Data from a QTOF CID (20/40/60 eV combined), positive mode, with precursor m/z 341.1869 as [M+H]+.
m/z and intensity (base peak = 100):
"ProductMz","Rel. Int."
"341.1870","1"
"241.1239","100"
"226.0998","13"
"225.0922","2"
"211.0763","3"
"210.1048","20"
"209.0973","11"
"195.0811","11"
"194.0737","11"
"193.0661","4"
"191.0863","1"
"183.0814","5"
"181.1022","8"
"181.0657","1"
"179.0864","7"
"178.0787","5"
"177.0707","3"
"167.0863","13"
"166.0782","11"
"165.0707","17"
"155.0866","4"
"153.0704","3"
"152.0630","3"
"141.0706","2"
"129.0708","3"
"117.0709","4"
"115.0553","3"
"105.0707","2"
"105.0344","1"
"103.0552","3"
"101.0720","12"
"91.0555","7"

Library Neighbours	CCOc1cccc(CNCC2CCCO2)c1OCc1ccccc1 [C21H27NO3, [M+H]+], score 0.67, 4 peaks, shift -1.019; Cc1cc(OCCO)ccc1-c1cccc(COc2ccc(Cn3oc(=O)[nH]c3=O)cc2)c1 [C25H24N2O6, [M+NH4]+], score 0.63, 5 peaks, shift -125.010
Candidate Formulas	C19H29ClO3 (-2.6 ppm), C20H24N2O3 (+2.7 ppm), C12H28N4O5S (+4.7 ppm); 42 CHNOPSFCl formulas within 10 ppm
Formula	C20H24N2O3
Diagnostic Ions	91.0555 = benzyl/tropylium
Smiles	COc1ccc(CC(NC(=O)N2CCC2)c2ccccc2)cc1OC
